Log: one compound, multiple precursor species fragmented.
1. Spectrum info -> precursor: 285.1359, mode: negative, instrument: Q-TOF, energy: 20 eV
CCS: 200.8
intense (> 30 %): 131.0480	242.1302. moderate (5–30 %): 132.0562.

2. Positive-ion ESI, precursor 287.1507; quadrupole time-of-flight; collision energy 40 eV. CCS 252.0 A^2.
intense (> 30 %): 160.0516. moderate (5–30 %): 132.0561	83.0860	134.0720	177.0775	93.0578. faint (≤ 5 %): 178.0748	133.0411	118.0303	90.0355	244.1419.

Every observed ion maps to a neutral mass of 286.1432 from 285.1359 as [M-H]-; 286.1434 from 287.1507 as [M+H]+.
Which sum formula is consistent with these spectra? C15H18N4O2
What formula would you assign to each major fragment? from the [M-H]- precursor, 242.1302 C14H16N3O-; 132.0562 C7H6N3-
Inferred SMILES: NC(=O)Nc1ccc(-c2noc(CC3CCCC3)n2)cc1
